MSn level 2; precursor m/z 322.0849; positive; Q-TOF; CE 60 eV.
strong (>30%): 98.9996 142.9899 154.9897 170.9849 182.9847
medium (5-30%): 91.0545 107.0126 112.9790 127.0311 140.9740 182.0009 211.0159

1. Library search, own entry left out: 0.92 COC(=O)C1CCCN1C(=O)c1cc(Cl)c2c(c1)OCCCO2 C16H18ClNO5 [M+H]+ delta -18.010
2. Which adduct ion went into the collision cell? [M+H]+
3. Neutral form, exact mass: 321.0768
4. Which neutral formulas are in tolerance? C16H16ClNO4 (+2.6 ppm), C13H13FN5O2P (-4.6 ppm), C10H14F2N5O3P (-8.1 ppm), C8H17F2N3O6S (-9.3 ppm); 72 CHNOPSFCl formulas within 10 ppm
5. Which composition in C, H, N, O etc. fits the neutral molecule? C16H16ClNO4
6. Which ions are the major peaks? 182.9847 C8H4ClO3+; 154.9897 C7H4ClO2+; 98.9996 C5H4Cl+
7. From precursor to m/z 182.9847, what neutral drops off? C8H13NO
8. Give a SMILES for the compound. C#CC1COCCN1C(=O)c1cc(Cl)c2c(c1)OCCCO2
